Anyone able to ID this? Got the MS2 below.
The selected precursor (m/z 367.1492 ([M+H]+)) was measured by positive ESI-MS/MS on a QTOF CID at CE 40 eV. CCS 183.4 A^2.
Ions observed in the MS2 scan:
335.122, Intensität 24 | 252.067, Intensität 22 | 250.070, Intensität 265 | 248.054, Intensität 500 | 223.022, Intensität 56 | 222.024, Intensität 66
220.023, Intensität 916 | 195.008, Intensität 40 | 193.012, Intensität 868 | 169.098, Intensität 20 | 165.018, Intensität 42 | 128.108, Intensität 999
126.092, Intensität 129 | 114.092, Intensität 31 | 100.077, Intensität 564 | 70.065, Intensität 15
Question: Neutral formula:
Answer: C18H23FN2O3S
Question: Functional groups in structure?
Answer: amide, methoxy, tertiary amine, benzene ring, morpholine, thiophene, aryl fluoride
Question: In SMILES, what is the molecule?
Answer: COCc1c(C(=O)NCCCN2CCOCC2)sc2cccc(F)c12
